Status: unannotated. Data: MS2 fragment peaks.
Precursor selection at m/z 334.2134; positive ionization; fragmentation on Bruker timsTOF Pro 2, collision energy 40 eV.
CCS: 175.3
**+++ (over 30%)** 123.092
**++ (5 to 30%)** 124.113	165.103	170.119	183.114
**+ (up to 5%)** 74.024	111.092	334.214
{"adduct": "[M+H]+", "precursor_ion": "C18H28N3O3+", "formula": "C18H27N3O3", "groups": "carboxylic acid; amide; pyrrolidine; pyrazole", "smiles": "C1C2CCCCC2N(C(=O)CCc2c(C)nn(C)c2C)C1C(=O)O"}
